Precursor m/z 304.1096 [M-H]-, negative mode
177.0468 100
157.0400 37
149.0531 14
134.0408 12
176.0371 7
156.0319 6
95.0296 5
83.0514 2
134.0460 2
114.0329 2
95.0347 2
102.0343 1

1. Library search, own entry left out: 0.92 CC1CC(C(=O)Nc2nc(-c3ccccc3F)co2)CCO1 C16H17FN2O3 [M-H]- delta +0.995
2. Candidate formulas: C15H16FN3O3 (-2.3 ppm), C9H22Cl2FN5O (-5.5 ppm), C10H20ClN7S (-6.8 ppm); 39 CHNOPSFCl formulas within 10 ppm
3. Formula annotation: C15H16FN3O3
4. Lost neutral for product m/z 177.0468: C6H9NO2
5. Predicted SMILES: c1(F)ccccc1-c1coc(NC(=O)CCCCC(N)=O)n1
6. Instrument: Bruker timsTOF Pro 2
7. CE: 40 eV
8. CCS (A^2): 174.1
